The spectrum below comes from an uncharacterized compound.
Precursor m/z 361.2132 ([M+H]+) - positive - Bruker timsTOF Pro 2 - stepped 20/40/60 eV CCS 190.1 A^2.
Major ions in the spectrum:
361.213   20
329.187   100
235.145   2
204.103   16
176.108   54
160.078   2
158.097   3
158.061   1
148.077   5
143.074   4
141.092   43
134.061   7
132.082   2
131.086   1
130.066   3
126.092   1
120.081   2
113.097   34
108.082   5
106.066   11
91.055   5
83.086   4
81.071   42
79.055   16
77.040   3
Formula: C20H28N2O4
Smiles: COCCC1(C(=O)NCc2cccc(NC(=O)C3CCCO3)c2)CCC1
Name: N-[3-({[1-(2-methoxyethyl)cyclobutyl]formamido}methyl)phenyl]oxolane-2-carboxamide
